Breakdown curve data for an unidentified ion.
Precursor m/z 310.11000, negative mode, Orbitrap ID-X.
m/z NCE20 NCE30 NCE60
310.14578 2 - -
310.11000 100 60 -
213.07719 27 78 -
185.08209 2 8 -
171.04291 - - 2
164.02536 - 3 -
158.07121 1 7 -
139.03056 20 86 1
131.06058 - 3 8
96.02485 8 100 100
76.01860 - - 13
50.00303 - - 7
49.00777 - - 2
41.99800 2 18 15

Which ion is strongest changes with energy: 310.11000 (C16H13FN5O-) at the low end, 96.02485 (C5H3FN-) at the high end.
Q: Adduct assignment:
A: [M-H]-
Q: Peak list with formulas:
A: 213.07719 C11H9N4O-, 96.02485 C5H3FN-, 76.01860 C5H2N-, 41.99800 CNO-
Q: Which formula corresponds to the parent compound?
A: C16H14FN5O
Q: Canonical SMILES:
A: C(NC(=O)c1cncc(F)c1)c1cccnc1-c1cnn(C)c1
